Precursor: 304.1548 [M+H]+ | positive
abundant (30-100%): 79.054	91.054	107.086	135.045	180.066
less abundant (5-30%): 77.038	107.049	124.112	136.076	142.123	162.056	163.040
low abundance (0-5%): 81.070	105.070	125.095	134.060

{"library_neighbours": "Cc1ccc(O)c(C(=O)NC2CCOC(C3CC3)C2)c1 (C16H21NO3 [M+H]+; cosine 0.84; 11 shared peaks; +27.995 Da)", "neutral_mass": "303.1471", "formula": "C17H21NO4", "diagnostic_ions": "91.054 = benzyl/tropylium, 77.038 = phenyl", "smiles": "O=C(Cc1ccc(C(=O)O)cc1)NC1CC2CCC(C1)C2O", "instrument": "Bruker timsTOF Pro 2", "collision_energy": "40 eV", "ccs": "176.0"}
